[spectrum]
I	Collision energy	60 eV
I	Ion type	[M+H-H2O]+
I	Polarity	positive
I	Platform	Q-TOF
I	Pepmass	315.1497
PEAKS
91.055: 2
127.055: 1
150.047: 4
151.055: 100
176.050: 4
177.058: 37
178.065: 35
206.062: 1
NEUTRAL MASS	332.1525
FRAGMENTS	178.065 C13H8N+; 177.058 C13H7N+; 151.055 C12H7+
FORMULA	C21H20N2O2
RDBE	13
GROUPS	amide, alcohol, nitrile, benzene ring, pyrrolidine
SMILES	N#Cc1ccccc1-c1ccccc1C(=O)N1CCC(O)(C2CC2)C1
